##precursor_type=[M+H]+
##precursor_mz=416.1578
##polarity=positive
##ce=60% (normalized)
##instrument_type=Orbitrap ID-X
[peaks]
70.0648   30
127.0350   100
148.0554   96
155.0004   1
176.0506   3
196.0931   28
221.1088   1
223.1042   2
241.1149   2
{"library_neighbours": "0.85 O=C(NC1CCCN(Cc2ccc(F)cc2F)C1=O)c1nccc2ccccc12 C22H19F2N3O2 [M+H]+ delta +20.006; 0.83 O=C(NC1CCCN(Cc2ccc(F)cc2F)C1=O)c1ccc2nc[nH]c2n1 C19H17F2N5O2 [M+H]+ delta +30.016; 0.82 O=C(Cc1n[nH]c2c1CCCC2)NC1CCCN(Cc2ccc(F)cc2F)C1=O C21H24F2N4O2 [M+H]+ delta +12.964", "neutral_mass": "415.1508", "formula": "C22H20F3N3O2", "fragments": "196.0931 C11H12F2N+; 148.0554 C9H7FN+; 127.0350 C7H5F2+; 70.0648 C4H8N+", "rdbe": "13", "smiles": "O=C(Cc1c[nH]c2ccc(F)cc12)NC1CCCN(Cc2ccc(F)cc2F)C1=O"}
